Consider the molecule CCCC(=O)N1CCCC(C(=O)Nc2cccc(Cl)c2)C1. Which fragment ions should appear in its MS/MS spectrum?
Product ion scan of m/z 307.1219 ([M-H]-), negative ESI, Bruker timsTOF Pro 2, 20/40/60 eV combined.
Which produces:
#mz,I
237.080,1000
307.122,444
126.012,322
112.077,79
Ion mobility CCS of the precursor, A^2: 177.4
